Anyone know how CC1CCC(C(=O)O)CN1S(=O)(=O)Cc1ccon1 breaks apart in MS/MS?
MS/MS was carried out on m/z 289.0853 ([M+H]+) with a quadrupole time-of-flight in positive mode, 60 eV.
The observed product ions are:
TALL (30-100%): 81.0702 [C6H9+]; 82.0653 [C5H8N+]. MEDIUM (5-30%): 67.0410 [C4H5N+]; 77.0387 [C6H5+]; 77.0442; 80.0495 [C5H6N+]; 82.0291 [C4H4NO+]; 96.0820 [C6H10N+]; 98.0241 [C4H4NO2+]; 98.0966 [C6H12N+]; 99.0464 [C5H7O2+]; 109.0642 [C7H9O+]; 126.0934 [C7H12NO+]; 128.0720 [C6H10NO2+]. SHORT (0-5%): 110.0596 [C6H8NO+].
